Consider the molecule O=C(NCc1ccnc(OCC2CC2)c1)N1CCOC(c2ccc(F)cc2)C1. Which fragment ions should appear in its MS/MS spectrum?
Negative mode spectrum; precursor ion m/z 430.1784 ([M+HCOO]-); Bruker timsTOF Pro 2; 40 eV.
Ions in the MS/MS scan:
# abundant, >30%
150.072 [C9H9FN-]; 180.083 [C10H11FNO-]; 160.076 [C10H10NO-]
# less abundant, 5-30%
137.041 [C8H6FO-]; 119.050 [C8H7O-]; 203.081 [C11H11N2O2-]
# low abundance, <5%
148.079; 123.024
Collision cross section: 207.1
